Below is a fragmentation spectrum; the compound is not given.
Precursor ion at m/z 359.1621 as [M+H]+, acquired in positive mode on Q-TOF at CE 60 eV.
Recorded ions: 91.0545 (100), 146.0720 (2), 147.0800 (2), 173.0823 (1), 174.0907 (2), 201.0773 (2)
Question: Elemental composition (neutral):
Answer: C20H18N6O
Question: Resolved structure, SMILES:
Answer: Cn1cnnc1-c1cccc(NC(=O)c2cnn(Cc3ccccc3)c2)c1
Question: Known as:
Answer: 1-benzyl-N-[3-(4-methyl-4H-1,2,4-triazol-3-yl)phenyl]-1H-pyrazole-4-carboxamide
